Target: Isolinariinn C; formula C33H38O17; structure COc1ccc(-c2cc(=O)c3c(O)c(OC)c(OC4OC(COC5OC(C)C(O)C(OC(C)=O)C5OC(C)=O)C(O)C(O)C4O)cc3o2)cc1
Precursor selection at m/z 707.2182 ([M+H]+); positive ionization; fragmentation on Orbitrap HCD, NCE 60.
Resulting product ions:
[83.049, 3] (C5H7O+); [85.028, 6] (C4H5O2+); [168.006, 11] (C7H4O5+); [186.016, 2] (C7H6O6+); [300.063, 100] (C16H12O6+)
[315.087, 13] (C17H15O6+)
